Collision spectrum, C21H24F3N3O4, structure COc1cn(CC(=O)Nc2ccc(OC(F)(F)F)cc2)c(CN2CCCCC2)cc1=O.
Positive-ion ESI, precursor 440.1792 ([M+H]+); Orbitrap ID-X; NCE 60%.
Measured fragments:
```
55.0540   32
70.0647   64
98.0960   1000
110.0596   61
121.0754   34
126.0544   49
147.0912   99
190.0473   25
343.0896   91
```
